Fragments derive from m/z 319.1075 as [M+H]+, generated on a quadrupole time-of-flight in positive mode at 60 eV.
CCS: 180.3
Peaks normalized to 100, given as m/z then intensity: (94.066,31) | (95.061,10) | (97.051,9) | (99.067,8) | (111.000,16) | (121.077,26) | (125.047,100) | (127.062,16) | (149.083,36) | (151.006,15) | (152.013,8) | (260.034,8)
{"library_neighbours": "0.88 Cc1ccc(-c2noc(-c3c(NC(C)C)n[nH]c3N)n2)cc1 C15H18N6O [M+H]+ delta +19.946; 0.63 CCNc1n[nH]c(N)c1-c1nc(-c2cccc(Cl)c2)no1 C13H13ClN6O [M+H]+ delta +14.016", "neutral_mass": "318.0996", "candidate_formulas": "C14H15ClN6O (+2.0 ppm), C13H15N6O2P (+2.6 ppm), C14H14F4N2O2 (+3.4 ppm), C18H19ClO3 (-6.4 ppm), C11H18F4N2O2S (-7.2 ppm); 71 CHNOPSFCl formulas within 10 ppm", "formula": "C14H15ClN6O", "groups": "benzene ring, pyrazole, aryl chloride", "smiles": "CC(C)Nc1n[nH]c(N)c1-c1nc(-c2ccc(Cl)cc2)no1"}
